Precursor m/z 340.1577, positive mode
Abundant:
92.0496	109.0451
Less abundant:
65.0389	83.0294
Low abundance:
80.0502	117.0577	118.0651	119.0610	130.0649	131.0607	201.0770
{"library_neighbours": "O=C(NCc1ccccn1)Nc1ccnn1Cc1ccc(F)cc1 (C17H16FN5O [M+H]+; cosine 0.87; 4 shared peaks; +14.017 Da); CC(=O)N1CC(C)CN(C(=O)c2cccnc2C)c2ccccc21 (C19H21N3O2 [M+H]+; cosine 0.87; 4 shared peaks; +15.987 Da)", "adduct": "[M+H]+", "neutral_mass": "339.1495", "formula": "C18H18FN5O", "smiles": "c1(CN(C)C(=O)Nc2cnn(Cc3ccccn3)c2)ccc(F)cc1", "name": "1-[(4-fluorophenyl)methyl]-1-methyl-3-{1-[(pyridin-2-yl)methyl]-1H-pyrazol-4-yl}urea", "instrument": "Bruker timsTOF Pro 2", "collision_energy": "60 eV", "ccs": "183.0"}
